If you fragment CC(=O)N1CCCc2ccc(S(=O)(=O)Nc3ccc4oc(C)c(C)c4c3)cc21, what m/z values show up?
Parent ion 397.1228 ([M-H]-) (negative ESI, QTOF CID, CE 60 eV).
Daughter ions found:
| m/z | rel. int. |
|---|---|
| 131.0746 | 626 |
| 159.0691 | 34 |
| 160.0772 | 999 |
| 194.0284 | 61 |
| 195.0367 | 53 |
| 263.1185 | 46 |
| 287.1190 | 61 |
| 353.0968 | 103 |
Ion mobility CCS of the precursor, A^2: 197.1
